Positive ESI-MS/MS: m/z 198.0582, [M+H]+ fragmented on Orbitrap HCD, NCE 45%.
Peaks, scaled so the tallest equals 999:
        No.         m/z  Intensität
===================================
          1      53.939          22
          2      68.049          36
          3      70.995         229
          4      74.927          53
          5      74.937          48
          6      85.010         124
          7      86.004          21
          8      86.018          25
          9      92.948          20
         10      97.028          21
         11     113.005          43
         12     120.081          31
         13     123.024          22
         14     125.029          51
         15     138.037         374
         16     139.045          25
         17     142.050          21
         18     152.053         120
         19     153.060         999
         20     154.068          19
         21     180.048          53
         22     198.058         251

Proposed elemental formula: C9H11NO2S. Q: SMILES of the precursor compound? Cc1nc(C2CC2)sc1CC(=O)O.
